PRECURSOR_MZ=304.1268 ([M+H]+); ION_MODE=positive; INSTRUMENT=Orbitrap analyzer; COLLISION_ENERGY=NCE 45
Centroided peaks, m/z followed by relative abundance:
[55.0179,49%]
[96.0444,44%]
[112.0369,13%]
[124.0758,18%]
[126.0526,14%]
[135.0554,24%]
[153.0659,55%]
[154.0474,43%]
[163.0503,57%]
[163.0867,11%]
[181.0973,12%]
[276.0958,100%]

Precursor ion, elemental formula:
C13H17F3N3O2+
Assign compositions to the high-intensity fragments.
276.0958 C11H13F3N3O2+, 163.0503 C8H7N2O2+, 55.0179 C3H3O+
Which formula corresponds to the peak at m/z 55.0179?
C3H3O+
Write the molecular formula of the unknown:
C13H16F3N3O2
Total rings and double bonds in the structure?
6
Groups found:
amide, pyrimidine, trifluoromethyl
Please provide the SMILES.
C(C(=O)N(C)CC(F)(F)F)n1cnc(C2CCC2)cc1=O
